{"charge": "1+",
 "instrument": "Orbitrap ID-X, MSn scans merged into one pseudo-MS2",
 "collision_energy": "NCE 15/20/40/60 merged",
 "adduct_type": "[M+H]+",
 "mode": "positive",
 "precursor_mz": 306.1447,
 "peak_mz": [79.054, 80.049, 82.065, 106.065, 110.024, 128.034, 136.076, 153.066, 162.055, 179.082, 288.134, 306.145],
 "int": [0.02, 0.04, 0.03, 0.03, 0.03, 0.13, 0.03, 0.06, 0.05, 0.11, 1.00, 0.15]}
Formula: C15H19N3O4
Smiles: Cc1cc(C(=O)N2CCN(CC(O)c3ccco3)CC2)no1
